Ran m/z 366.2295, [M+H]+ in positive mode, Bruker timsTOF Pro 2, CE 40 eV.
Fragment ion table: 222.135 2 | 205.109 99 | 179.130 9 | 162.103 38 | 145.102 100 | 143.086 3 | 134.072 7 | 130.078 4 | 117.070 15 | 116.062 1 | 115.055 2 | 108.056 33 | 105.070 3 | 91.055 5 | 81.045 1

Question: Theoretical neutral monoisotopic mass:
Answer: 365.2216
Question: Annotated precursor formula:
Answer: C21H28N5O+
Question: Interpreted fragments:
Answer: 205.109 C10H13N4O+, 179.130 C9H15N4+, 162.103 C9H12N3+, 145.102 C11H13+, 134.072 C7H8N3+, 117.070 C9H9+, 108.056 C5H6N3+, 91.055 C7H7+
Question: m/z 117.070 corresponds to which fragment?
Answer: C9H9+
Question: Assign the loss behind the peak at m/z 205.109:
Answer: C11H15N
Question: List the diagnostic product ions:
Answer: 91.055 = benzyl/tropylium
Question: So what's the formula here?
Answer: C21H27N5O
Question: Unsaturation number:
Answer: 11
Question: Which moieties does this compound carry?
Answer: aniline nitrogen, urea, benzene ring, piperidine
Question: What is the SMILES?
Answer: CC1CCC(NC(=O)NC2CCN(c3cccnn3)CC2)c2ccccc21
